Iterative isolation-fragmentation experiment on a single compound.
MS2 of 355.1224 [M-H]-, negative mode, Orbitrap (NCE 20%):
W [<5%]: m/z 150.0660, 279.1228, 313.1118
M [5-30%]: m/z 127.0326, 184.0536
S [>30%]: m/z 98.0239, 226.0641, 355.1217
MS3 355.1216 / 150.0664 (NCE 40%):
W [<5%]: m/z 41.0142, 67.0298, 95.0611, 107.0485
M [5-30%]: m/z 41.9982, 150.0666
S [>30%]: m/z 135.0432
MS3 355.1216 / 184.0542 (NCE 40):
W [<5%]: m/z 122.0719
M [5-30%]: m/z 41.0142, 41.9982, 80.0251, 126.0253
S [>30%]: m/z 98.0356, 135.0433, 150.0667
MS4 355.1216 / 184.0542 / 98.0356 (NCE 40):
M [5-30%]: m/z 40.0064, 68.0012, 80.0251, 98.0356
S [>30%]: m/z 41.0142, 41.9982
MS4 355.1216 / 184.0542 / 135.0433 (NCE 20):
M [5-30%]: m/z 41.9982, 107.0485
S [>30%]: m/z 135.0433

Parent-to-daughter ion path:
C18H19N4O2S-, minus C11H9NO gives C7H10N3OS-
Molecular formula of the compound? C18H20N4O2S. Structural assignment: CC(=O)NC(Cc1c[nH]c2ccccc12)C(=O)Nc1nc(C)c(C)s1.
